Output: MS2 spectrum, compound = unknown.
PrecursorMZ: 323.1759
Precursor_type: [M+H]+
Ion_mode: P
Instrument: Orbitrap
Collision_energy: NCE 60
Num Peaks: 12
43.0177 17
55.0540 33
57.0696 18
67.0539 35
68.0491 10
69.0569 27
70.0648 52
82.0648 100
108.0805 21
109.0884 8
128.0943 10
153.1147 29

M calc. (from [M+H]+): 323.1759 - 1.0073 = 322.1686 Da
Elemental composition C17H23FN2O3 (-2.0 ppm, RDBE 7), picked from 15 formulas within 5 ppm.
Product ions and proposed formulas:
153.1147 C9H15NO+, loss of C8H9FNO2
108.0805 C7H10N+, loss of C10H14FNO3
82.0648 C5H8N+, loss of C12H16FNO3
70.0648 C4H8N+, loss of C13H16FNO3; pyrrolinium (proline/pyrrolidine immonium)
69.0569 C4H7N+, loss of C13H17FNO3
67.0539 C5H7+, loss of C12H17FN2O3
57.0696 C4H9+, loss of C13H15FN2O3; butyl cation
55.0540 C4H7+, loss of C13H17FN2O3
43.0177 C2H3O+, loss of C15H21FN2O2
Bond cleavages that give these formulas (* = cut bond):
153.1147 *C1CCN(C2CCOCC2)C1
70.0648 *C1CCN(*)C1
69.0569 *C1CCN(*)C1
So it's O=C(COc1ccc(F)cc1)NC1CCN(C2CCOCC2)C1, which fits C17H23FN2O3.
